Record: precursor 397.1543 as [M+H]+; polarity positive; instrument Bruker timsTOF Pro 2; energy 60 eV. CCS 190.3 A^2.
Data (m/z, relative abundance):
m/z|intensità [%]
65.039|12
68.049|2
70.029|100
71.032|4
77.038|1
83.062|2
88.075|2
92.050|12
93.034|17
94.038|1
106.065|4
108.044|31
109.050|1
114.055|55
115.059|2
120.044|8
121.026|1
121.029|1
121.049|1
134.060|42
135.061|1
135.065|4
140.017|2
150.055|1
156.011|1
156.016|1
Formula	C17H24N4O5S
Smiles	CC(=O)Nc1ccc(S(=O)(=O)N2CCN(C(=O)N3CCOCC3)CC2)cc1
